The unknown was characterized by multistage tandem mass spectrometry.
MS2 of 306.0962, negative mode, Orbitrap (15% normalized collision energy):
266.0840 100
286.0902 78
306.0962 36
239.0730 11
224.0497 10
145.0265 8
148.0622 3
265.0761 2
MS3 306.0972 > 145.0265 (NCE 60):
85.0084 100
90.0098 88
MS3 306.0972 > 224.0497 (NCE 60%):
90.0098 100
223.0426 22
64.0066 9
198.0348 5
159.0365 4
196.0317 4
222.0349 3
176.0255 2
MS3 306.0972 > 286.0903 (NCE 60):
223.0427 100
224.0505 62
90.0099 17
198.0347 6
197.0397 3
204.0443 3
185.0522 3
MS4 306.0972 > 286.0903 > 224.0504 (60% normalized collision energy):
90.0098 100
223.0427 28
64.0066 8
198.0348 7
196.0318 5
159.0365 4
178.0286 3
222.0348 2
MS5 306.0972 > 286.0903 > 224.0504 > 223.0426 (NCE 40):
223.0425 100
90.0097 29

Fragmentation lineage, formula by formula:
C14H11F3N5- -(C7H7N5)-> C7H4F3-
C14H11F3N5- -(FH)-> C14H10F2N5-
{"adduct": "[M-H]-", "formula": "C14H12F3N5", "smiles": "c12ncnc(NCCc3ccc(F)c(F)c3F)c1cnn2C"}
